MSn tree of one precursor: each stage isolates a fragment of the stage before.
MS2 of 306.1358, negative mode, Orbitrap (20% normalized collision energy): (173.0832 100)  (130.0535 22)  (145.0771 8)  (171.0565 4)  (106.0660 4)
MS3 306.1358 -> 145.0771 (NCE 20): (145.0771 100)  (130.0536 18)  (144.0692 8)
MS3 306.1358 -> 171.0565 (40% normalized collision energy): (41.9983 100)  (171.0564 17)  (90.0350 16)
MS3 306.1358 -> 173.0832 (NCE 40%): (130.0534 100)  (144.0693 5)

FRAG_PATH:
C17H16N5O- -(C8H7NO)-> C9H9N4-
Adduct: [M-H]-
Formula: C17H17N5O
Smiles: c1cc(-n2cc(C)nn2)ccc1NC(=O)Nc1ccccc1C
Name: DDX3-IN-1
